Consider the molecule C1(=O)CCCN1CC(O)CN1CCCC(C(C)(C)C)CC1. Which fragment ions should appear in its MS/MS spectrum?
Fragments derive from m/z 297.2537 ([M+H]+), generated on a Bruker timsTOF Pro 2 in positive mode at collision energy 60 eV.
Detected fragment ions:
peak_mz = 68.0492,69.0334,69.0696,70.0651,78.0334,80.0497,82.0656,84.0807,86.0599,94.0650,96.0808,98.0601,100.0759,107.0357,122.0604,124.0753,142.0868,194.1906
relative abundance = 5,15,2,41,3,4,3,11,12,4,8,100,3,2,4,7,22,6
assignment = C4H6N+,C4H5O+,C5H9+,C4H8N+,C5H4N+,C5H6N+,C5H8N+,C5H10N+,C4H8NO+,C6H8N+,C6H10N+,C5H8NO+,C5H10NO+,C6H5NO+,C7H8NO+,C7H10NO+,C7H12NO2+,C13H24N+
CCS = 174.7
